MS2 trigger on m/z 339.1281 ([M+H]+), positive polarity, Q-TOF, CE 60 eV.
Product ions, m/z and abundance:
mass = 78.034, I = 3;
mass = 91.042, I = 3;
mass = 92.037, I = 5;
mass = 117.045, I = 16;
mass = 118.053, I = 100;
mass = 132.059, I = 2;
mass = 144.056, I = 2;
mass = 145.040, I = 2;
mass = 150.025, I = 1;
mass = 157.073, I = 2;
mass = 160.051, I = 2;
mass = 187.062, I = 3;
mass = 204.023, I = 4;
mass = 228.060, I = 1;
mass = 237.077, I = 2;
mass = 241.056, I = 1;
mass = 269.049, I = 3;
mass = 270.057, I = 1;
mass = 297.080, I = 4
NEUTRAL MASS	338.1201
PRECURSOR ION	C18H19N4OS+
FORMULA	C18H18N4OS
GROUPS	amide; pyridine; imidazole; thiazole
SMILES	C1CCc2sc(N(CC=C)C(=O)c3ccc4nccn4c3)nc2C1
